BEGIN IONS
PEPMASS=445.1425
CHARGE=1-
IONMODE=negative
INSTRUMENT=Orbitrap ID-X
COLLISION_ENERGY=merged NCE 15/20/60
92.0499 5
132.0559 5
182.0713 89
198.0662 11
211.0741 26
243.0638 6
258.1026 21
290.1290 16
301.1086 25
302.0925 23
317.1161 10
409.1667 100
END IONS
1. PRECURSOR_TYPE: [M+Cl]-
2. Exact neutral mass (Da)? 410.1743
3. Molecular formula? C25H22N4O2
4. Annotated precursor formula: C25H22ClN4O2-
5. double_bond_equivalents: 17
6. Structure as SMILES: COc1ccccc1C1C(C(=O)Nc2ccccc2)=C(C)Nc2nc3ccccc3n21
